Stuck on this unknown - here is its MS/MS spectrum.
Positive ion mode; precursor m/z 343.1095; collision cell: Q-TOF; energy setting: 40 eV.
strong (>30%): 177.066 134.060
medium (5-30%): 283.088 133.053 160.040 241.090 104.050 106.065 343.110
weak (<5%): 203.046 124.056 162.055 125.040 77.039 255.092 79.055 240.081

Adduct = [M+H]+
Neutral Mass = 342.1016
Precursor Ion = C18H16FN2O4+
Formula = C18H15FN2O4
Rdbe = 12
Smiles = Cc1ccc2oc(C(=O)NC(CC(=O)O)c3ccc(F)cc3)cc2n1
Name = 3-(4-fluorophenyl)-3-({5-methylfuro[3,2-b]pyridin-2-yl}formamido)propanoic acid
